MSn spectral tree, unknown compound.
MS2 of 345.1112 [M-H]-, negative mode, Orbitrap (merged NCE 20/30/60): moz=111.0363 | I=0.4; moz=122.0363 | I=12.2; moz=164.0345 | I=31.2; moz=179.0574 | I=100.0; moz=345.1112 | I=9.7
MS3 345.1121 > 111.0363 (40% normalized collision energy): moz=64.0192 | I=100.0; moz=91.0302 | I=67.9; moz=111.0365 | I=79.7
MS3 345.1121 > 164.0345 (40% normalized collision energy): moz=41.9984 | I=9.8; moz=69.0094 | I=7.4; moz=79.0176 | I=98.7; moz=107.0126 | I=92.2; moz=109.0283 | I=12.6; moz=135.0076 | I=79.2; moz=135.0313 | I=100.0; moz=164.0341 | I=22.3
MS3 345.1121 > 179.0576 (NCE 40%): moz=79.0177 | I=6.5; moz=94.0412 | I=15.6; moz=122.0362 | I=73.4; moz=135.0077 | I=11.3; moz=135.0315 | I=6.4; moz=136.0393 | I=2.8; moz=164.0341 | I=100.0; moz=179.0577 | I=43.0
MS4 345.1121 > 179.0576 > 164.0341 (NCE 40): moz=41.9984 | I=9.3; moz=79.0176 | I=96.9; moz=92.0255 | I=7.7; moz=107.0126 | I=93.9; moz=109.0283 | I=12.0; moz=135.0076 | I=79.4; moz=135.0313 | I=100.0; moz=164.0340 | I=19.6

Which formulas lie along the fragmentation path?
C15H14FN6O3- -(C10H10N4O3)-> C5H4FN2-
C15H14FN6O3- -(C8H7FN2O)-> C7H7N4O2- -(CH3)-> C6H4N4O2-
{"formula": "C15H15FN6O3", "smiles": "Cn1c(=O)c2c(ncn2CCC(=O)Nc2ccncc2F)n(C)c1=O"}
